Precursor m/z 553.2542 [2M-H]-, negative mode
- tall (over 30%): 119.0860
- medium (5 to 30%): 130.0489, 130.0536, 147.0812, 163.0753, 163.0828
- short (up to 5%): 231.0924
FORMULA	C15H19NO4
FRAGMENTS	147.0812 C10H11O-; 130.0489 C5H8NO3-; 119.0860 C9H11-
RDBE	7
SMILES	CCC(C(=O)N1CCOCC1C(=O)O)c1ccccc1
NAME	4-(2-phenylbutanoyl)morpholine-3-carboxylic acid
INSTRUMENT	Bruker timsTOF Pro 2
COLLISION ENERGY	60 eV
CCS	229.0
